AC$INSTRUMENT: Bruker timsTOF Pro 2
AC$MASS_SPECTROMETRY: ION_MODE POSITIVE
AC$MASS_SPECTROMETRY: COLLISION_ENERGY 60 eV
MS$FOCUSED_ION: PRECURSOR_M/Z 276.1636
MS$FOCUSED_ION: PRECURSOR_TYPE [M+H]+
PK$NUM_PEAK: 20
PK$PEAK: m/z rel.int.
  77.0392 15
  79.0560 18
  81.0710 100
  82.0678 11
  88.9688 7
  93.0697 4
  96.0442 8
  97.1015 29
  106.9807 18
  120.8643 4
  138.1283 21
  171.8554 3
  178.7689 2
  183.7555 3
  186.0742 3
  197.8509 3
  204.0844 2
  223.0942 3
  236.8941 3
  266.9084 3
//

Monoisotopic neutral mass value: 275.1555. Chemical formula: C13H25NO3S. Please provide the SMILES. CC(C)CS(=O)(=O)CC(=O)NC1CCC(C)CC1.
